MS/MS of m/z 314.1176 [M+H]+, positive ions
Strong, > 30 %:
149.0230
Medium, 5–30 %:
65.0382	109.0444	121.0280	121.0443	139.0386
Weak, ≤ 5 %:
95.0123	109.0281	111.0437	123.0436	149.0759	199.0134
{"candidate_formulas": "C13H25ClFNS2 (+0.7 ppm), C16H18F3NS (-2.8 ppm), C11H21F2N3OS2 (+2.9 ppm), C18H16FNO3 (-3.5 ppm), C16H15F4NO (+4.3 ppm); 24 CHNOPSFCl formulas within 5 ppm", "formula": "C18H16FNO3", "diagnostic_ions": "109.0444 = fluorobenzyl", "smiles": "O=C(NCC1(c2ccc(F)cc2)CC1)c1ccc2c(c1)OCO2", "instrument": "Orbitrap ID-X", "collision_energy": "NCE 60"}
